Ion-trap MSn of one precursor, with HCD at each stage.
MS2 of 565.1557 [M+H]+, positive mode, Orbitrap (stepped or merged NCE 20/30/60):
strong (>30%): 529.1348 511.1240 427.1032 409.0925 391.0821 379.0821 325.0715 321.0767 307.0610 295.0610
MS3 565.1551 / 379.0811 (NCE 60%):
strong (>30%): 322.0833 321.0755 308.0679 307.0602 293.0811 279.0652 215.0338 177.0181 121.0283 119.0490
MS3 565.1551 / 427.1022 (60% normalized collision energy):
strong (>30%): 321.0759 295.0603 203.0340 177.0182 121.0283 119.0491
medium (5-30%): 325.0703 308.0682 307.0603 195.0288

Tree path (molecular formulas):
C26H29O14+, minus C5H14O7 gives C21H15O7+
C26H29O14+, minus C4H10O5 gives C22H19O9+
Formula	C26H28O14
Np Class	Shikimates and Phenylpropanoids; Flavonoids; Flavones
Smiles	O=c1cc(-c2ccc(O)cc2)oc2c(C3OC(CO)C(O)C(O)C3O)c(O)c(C3OCC(O)C(O)C3O)c(O)c12
Name	Corymboside
